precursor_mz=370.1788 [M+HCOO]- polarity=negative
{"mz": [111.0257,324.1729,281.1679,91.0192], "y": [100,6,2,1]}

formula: C16H24FN3O3
fragments: 324.1729 C16H23FN3O3-; 111.0257 C6H4FO-
groups: amide; urea; benzene ring; aryl fluoride
smiles: CC(NC(N)=O)C(=O)NC(COc1ccccc1F)C(C)(C)C
instrument: Bruker timsTOF Pro 2
collision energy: stepped 20/40/60 eV
ccs: 185.2
